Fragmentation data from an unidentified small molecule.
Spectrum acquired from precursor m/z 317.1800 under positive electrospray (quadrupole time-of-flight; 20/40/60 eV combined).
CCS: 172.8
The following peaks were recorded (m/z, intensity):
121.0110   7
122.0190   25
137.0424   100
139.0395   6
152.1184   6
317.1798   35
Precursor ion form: [M+H]+. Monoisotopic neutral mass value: 316.1722. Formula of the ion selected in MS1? C17H25N4S+. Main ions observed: 137.0424 C8H9S+; 122.0190 C7H6S+; 121.0110 C7H5S+. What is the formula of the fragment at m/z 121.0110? C7H5S+. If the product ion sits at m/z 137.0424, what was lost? C9H16N4. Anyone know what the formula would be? C17H24N4S. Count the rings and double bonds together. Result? 8. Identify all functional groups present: secondary amine; thioether; benzene ring. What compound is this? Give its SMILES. CSc1ccc(CNCCc2nnc3n2CCCCC3)cc1.
